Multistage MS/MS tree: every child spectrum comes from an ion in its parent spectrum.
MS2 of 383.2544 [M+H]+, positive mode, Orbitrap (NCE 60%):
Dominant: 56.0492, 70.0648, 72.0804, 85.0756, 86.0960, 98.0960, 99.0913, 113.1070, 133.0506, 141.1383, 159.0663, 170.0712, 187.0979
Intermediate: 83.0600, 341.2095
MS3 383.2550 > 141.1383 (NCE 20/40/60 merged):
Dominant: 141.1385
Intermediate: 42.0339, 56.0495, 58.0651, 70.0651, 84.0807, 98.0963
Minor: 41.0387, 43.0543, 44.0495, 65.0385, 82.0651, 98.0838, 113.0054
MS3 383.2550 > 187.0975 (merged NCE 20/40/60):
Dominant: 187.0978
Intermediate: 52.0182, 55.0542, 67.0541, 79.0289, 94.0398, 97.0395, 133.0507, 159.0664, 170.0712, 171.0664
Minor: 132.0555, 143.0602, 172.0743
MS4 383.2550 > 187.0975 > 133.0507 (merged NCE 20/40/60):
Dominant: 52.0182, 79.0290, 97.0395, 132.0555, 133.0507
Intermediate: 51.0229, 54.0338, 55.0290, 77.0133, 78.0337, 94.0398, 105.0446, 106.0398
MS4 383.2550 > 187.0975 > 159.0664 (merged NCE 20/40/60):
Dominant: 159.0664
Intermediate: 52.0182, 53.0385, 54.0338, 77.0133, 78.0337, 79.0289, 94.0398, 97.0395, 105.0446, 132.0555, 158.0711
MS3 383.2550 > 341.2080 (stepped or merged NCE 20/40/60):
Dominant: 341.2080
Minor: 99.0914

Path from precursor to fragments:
C21H31N6O+ -(C13H14N4O)-> C8H17N2+
C21H31N6O+ -(C11H20N2O)-> C10H11N4+ -(C4H6)-> C6H5N4+
C21H31N6O+ -(C11H20N2O)-> C10H11N4+ -(C2H4)-> C8H7N4+
C21H31N6O+ -(C3H6)-> C18H25N6O+
1. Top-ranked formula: C21H30N6O
2. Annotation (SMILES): CC(C)N1CCN(CC#CCOC2CCN(c3nccnc3C#N)CC2)CC1
